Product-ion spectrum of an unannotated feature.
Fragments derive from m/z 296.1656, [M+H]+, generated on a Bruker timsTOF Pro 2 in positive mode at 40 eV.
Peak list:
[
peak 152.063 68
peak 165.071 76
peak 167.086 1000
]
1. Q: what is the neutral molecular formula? C19H21NO2
2. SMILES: O=C(O)C1CCCN(Cc2ccc(-c3ccccc3)cc2)C1
